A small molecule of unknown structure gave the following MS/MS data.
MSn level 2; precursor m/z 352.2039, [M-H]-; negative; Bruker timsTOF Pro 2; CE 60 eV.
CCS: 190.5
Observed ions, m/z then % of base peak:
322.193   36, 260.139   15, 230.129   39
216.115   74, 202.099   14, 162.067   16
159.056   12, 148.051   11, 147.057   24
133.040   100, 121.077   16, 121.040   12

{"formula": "C21H27N3O2", "groups": "amide; benzene ring; piperidine; pyrazole", "smiles": "C1COCCC1c1n[nH]cc1C(=O)N1CCCC(Cc2ccccc2)C1"}
